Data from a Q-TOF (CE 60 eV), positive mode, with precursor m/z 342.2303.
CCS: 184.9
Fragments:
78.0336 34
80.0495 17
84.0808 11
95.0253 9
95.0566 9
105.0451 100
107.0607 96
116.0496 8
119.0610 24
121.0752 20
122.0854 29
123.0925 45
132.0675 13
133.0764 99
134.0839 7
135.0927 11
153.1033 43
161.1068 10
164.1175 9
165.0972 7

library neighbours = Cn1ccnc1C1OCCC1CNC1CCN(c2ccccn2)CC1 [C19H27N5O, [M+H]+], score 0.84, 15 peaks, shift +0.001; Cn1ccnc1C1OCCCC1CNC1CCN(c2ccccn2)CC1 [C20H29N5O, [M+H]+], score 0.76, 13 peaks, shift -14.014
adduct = [M+H]+
neutral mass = 341.2216
candidate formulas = C17H32N3O2P (-0.6 ppm), C16H28FN5O2 (+0.9 ppm), C14H33FN3O3P (-3.9 ppm), C19H27N5O (+4.3 ppm); 17 CHNOPSFCl formulas within 10 ppm
formula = C19H27N5O
fragments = 133.0764 C8H9N2+; 107.0607 C6H7N2+; 105.0451 C6H5N2+
smiles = Cn1ccnc1C1OCCC1CNC1CCN(c2ccncc2)CC1
